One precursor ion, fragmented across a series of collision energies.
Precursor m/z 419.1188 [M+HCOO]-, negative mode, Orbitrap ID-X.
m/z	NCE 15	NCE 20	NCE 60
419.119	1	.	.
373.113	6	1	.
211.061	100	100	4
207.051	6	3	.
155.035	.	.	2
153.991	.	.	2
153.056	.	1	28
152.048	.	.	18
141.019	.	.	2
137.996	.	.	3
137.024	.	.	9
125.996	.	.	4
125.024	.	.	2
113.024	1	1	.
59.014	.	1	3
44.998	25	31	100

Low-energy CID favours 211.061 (C10H11O5-), whereas high-energy CID favours 44.998 (CHO2-).
{"fragments": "211.061 C10H11O5-; 153.056 C8H9O3-; 152.048 C8H8O3-; 44.998 CHO2-", "formula": "C16H22O10", "class": "Tannins / Hydrolyzable tannins", "smiles": "COc1cc(C(=O)OC2OC(CO)C(O)C(O)C2O)cc(OC)c1OC", "name": "C16H22O10"}
